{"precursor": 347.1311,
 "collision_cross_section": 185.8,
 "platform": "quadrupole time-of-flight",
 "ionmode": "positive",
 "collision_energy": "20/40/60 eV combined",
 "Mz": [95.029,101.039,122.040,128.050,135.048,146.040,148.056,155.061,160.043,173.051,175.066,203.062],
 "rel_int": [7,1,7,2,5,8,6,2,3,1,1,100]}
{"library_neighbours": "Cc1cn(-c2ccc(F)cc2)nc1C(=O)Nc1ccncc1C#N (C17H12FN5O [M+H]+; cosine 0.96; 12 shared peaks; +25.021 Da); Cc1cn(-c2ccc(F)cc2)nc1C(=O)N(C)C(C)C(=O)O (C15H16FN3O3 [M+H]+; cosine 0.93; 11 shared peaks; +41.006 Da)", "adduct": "[M+H]+", "candidate_formulas": "C11H26N2O6S2 (+1.7 ppm), C20H15FN4O (+2.4 ppm), C14H17F3N4O3 (-4.2 ppm), C13H20FN4O4P (+9.3 ppm); 80 CHNOPSFCl formulas within 10 ppm", "formula": "C20H15FN4O", "fragments": "203.062 C11H8FN2O+; 146.040 C9H5FN+; 95.029 C6H4F+", "name": "1-[1-(4-fluorophenyl)-4-methyl-1H-pyrazole-3-carbonyl]-2,3-dihydro-1H-indole-6-carbonitrile", "smiles": "Cc1cn(-c2ccc(F)cc2)nc1C(=O)N1CCc2ccc(C#N)cc21"}
